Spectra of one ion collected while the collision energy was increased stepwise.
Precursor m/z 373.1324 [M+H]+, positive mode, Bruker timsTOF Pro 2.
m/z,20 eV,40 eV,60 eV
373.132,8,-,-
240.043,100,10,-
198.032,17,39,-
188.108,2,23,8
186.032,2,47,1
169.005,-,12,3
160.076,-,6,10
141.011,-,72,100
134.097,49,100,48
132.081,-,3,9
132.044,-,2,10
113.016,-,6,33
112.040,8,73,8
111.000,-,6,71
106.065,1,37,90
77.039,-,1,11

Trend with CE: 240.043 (C11H11ClNO3+) dominant early, 141.011 (C7H6ClO+) dominant late.
{"fragments": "240.043 C11H11ClNO3+, 198.032 C9H9ClNO2+, 188.108 C12H14NO+, 186.032 C8H9ClNO2+, 169.005 C8H6ClO2+, 160.076 C10H10NO+, 141.011 C7H6ClO+, 134.097 C9H12N+", "formula": "C20H21ClN2O3", "smiles": "C(Oc1cccc(Cl)c1)C(=O)NCCC(=O)N1CCCc2ccccc21"}
